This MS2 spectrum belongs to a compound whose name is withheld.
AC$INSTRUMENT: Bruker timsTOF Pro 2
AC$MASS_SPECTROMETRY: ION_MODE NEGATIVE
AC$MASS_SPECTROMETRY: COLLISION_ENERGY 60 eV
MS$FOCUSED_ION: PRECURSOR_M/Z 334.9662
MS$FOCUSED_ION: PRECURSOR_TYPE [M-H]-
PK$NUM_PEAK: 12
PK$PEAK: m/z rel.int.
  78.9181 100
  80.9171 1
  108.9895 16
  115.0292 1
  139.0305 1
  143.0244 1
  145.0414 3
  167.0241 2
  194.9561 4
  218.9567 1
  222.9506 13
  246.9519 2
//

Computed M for [M-H]-: 334.9662 + 1.0073 = 335.9735
Elemental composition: C11H8BrF3N2O2, +4.0 ppm, RDBE 7.
Subformula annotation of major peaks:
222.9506 C8H4BrN2O-, loss of C3H3F3O
194.9561 C7H4BrN2-, loss of C4H3F3O2
108.9895 C3F3O-, loss of C8H7BrN2O
78.9181 Br-, loss of C11H7F3N2O2; bromide
Taken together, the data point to 6-bromo-4-(3,3,3-trifluoropropanoyl)-1,2,3,4-tetrahydroquinoxalin-2-one (C11H8BrF3N2O2; O=C1CN(C(=O)CC(F)(F)F)c2cc(Br)ccc2N1).
